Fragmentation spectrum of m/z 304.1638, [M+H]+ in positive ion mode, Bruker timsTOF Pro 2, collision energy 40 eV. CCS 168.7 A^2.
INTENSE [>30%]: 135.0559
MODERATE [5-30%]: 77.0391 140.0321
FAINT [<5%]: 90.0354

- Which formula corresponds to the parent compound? C14H20F3N3O
- Which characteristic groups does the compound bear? amide; pyrazole; trifluoromethyl
- Enter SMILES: CN(CC(F)(F)F)C(=O)c1cc(C2CC2)n(C(C)(C)C)n1
